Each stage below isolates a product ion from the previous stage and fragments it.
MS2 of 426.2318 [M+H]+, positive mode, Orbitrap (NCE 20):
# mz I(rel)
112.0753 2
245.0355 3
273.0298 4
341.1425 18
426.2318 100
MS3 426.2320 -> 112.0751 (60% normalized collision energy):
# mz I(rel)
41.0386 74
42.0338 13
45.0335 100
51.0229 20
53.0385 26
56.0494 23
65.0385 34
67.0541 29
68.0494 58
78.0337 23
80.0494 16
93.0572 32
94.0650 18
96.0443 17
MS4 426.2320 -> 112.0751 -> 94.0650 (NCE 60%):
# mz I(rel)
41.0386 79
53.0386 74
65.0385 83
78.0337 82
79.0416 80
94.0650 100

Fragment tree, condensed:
C23H32N5OS+ -(C17H22N4S)-> C6H10NO+ -(H2O)-> C6H8N+
formula	C23H31N5OS
smiles	O=C(NCCN1CCCCC1)C1CCN(c2nccnc2Sc2ccccc2)CC1
name	1-[3-(PHENYLSULFANYL)PYRAZIN-2-YL]-N-[2-(PIPERIDIN-1-YL)ETHYL]PIPERIDINE-4-CARBOXAMIDE
